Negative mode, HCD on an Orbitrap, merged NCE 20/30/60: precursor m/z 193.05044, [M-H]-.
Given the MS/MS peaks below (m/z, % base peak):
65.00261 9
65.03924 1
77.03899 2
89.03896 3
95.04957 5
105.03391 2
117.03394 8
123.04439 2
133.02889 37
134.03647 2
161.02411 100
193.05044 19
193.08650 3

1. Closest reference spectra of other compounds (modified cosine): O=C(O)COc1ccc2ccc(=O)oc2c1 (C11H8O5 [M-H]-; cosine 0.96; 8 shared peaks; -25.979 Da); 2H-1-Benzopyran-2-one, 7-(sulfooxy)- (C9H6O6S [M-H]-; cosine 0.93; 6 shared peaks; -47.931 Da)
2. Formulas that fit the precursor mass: C8H12F2OS (+0.1 ppm), C10H10O4 (-1.0 ppm), C5H11ClN4O2 (+3.4 ppm)
3. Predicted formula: C10H10O4
4. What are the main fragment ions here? 161.02411 C9H5O3-; 133.02889 C8H5O2-; 65.00261 C4HO-
5. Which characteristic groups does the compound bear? ester; phenol; methoxy; benzene ring
6. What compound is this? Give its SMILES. COC(=O)C=Cc1cc(O)ccc1O
7. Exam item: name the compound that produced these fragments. Methyl 2,5-dihydroxycinnamate
